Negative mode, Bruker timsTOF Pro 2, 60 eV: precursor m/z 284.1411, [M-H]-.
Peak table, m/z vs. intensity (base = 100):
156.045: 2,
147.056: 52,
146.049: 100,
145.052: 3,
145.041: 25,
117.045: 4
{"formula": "C16H19N3O2", "groups": "lactam; benzene ring", "smiles": "Cc1cccc2nc(NC3CCC(=O)NC3C3CC3)oc12", "name": "(5R,6S)-6-cyclopropyl-5-[(7-methyl-1,3-benzoxazol-2-yl)amino]piperidin-2-one"}
